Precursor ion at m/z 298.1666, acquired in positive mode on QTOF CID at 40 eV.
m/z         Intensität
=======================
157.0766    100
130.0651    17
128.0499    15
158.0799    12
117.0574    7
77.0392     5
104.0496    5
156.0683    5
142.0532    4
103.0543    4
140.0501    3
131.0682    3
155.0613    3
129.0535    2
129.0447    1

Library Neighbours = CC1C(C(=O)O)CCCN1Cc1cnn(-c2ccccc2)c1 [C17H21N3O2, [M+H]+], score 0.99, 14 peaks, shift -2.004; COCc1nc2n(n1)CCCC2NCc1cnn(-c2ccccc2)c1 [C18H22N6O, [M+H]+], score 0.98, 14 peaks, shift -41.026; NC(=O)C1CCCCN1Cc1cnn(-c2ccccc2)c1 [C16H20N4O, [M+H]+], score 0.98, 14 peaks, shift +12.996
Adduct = [M+H]+
Formula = C16H19N5O
Fragments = 157.0766 C10H9N2+; 156.0683 C10H8N2+; 142.0532 C9H6N2+; 140.0501 C10H6N+; 128.0499 C9H6N+; 77.0392 C6H5+
Rdbe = 10
Groups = benzene ring; pyrazole
Smiles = CC(C)Cc1nnc(NCc2cnn(-c3ccccc3)c2)o1
